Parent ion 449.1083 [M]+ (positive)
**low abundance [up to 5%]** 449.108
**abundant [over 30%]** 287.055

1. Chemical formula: C21H21O11+
2. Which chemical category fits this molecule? Flavonoid glycosides
3. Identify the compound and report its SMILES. OCC1OC(Oc2cc3c(O)cc(O)cc3[o+]c2-c2ccc(O)c(O)c2)C(O)C(O)C1O
4. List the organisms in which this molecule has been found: Vitis vinifera, Vaccinium myrtillus and 184 more
5. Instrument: Orbitrap ID-X
6. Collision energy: 20% (normalized)
